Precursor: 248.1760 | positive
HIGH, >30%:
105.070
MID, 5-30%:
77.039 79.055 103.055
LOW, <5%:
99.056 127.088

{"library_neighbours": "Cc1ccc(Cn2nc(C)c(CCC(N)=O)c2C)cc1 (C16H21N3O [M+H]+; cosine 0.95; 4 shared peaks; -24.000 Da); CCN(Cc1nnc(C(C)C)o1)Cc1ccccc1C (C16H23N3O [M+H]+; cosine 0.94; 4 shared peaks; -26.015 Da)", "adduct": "[M+H]+", "candidate_formulas": "C14H21N3O (+1.1 ppm), C11H22FN3O2 (-3.6 ppm), C12H26NO2P (-5.6 ppm), C13H26ClNO (-6.3 ppm), C7H18FN9 (+7.3 ppm)", "formula": "C14H21N3O", "precursor_ion": "C14H22N3O+", "fragments": "105.070 C8H9+; 79.055 C6H7+; 77.039 C6H5+", "smiles": "Cc1ccccc1CNC1CCN(C(N)=O)CC1", "instrument": "Bruker timsTOF Pro 2", "collision_energy": "40 eV", "ccs": "156.7"}
